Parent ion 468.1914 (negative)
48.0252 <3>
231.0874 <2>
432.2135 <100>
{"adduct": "[M+Cl]-", "neutral_mass": "433.2226", "candidate_formulas": "C16H37Cl2N5O4 (-0.6 ppm), C23H27N7O2 (-1.4 ppm), C23H29F6N (+3.6 ppm); 59 CHNOPSFCl formulas within 5 ppm", "formula": "C23H27N7O2", "fragments": "432.2135 C23H26N7O2-", "rdbe": "14", "smiles": "CCC(=O)NNC(=O)c1ccc(-n2nnnc2C2(Nc3ccccc3)CCCCC2)cc1", "name": "4-[5-(1-anilinocyclohexyl)tetrazol-1-yl]-N'-propanoylbenzohydrazide", "instrument": "Orbitrap ID-X", "collision_energy": "NCE 15"}
